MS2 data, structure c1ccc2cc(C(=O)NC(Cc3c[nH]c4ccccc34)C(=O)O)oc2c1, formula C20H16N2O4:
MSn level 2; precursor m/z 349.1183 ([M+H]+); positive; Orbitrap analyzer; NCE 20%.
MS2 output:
(130.0650 407) [C9H8N+]|(144.0442 42) [C9H6NO+]|(144.0805 163) [C10H10N+]|(145.0286 57) [C9H5O2+]|(159.0915 53) [C10H11N2+]|(160.0755 117) [C10H10NO+]|
(162.0549 23) [C9H8NO2+]|(170.0599 25) [C11H8NO+]|(185.0708 32) [C11H9N2O+]|(186.0548 248) [C11H8NO2+]|(187.0865 221) [C11H11N2O+]|(188.0704 319) [C11H10NO2+]|
(232.0601 28) [C12H10NO4+]|(260.1064 76)|(286.0861 43) [C19H12NO2+]|(303.1123 1000) [C19H15N2O2+]|(331.1072 37) [C20H15N2O3+]|(349.1158 44)
